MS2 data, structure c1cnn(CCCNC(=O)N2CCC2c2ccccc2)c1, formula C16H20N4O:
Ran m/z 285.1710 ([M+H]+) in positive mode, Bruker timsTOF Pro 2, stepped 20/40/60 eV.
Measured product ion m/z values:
+++ (> 30 %): 109.077 [C6H9N2+], 117.070 [C9H9+], 152.083 [C7H10N3O+]
++ (5–30 %): 81.046 [C4H5N2+], 91.055 [C7H7+], 115.055 [C9H7+]
+ (≤ 5 %): 126.103 [C6H12N3+], 217.134 [C13H17N2O+]
